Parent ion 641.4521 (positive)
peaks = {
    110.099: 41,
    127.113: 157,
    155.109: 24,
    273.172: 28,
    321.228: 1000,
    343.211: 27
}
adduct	[2M+H]+
formula	C17H28N4O2
fragments	127.113 C8H15O+, 110.099 C7H12N+
groups	amide, piperidine
smiles	CC(C)(C(=O)N1CCCC(Cn2cncn2)C1)C1CCOCC1
instrument	Bruker timsTOF Pro 2
collision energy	stepped 20/40/60 eV
ccs	247.4
